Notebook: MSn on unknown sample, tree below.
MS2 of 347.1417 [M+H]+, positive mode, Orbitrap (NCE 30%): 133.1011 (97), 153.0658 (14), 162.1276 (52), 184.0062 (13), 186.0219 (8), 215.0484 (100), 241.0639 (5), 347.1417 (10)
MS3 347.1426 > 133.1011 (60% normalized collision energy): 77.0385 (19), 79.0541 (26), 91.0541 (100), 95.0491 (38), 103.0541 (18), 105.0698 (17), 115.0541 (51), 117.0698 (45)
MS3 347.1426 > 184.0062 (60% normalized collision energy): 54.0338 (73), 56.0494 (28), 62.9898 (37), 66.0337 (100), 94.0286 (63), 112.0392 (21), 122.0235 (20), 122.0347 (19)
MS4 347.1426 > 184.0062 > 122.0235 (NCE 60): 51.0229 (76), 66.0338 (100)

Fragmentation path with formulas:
C18H23N2O3S+ -(C8H10N2O3S)-> C10H13+
C18H23N2O3S+ -(C11H17N)-> C7H6NO3S+ -(CH2OS)-> C6H4NO2+
Q: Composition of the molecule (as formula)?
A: C18H22N2O3S
Q: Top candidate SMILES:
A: Cc1ccc(C)c(C(C)N(C)C(=O)c2ccc(S(C)(=O)=O)nc2)c1
